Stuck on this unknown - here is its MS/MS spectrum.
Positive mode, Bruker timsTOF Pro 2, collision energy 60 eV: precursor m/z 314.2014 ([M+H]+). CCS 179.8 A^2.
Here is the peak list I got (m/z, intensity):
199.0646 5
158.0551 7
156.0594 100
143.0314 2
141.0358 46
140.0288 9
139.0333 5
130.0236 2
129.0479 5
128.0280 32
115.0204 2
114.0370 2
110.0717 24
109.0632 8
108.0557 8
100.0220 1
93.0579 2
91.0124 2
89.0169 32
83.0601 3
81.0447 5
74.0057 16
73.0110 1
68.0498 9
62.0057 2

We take [M+H]+, so the intact neutral weighs 314.2014 - 1.0073 = 313.1941 Da.
Against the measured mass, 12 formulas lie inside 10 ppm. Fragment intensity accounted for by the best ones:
C14H27N5OS +1.6 ppm, 96%
C12H29FN3O3P +3.4 ppm, 58%
C11H25F2N5O3 +5.0 ppm, 59%
C14H24FN5O2 +8.7 ppm, 73%
Peak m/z 139.0333 is consistent with C6H7N2S+, a subformula of C14H27N5OS but not of C14H24FN5O2.
C14H27N5OS was retained as the molecular formula: +1.6 ppm, RDBE 4, best fragment agreement.
With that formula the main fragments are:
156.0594 C6H10N3S+, loss of C8H18N2O
140.0288 C5H6N3S+, loss of C9H22N2O
128.0280 C4H6N3S+, loss of C10H22N2O
81.0447 C4H5N2+, loss of C10H23N3OS
68.0498 C4H6N+, loss of C10H22N4OS
Everything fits CSc1nnc(CCCNC(=O)NC(C)C)n1CC(C)C, a C14H27N5OS molecule.
